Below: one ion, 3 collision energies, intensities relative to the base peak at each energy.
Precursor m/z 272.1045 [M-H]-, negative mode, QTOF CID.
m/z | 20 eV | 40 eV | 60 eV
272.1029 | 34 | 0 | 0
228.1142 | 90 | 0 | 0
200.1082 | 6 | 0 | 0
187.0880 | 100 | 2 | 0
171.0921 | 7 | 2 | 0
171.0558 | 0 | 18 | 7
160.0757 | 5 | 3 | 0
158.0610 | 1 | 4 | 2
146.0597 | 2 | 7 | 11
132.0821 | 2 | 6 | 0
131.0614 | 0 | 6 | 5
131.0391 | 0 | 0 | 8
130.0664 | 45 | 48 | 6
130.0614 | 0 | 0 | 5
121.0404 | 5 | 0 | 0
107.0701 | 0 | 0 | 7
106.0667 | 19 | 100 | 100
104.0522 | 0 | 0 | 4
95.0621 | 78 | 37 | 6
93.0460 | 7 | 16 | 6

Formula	C14H15N3O3
Smiles	Cc1ccc(NC(=O)c2cn(C)nc2C)cc1C(=O)O
Name	5-(1,3-dimethyl-1H-pyrazole-4-amido)-2-methylbenzoic acid
